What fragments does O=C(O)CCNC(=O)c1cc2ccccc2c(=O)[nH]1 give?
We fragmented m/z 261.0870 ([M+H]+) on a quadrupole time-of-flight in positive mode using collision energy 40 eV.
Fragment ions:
89.039:26  117.034:9  144.045:100  162.055:6  172.040:7
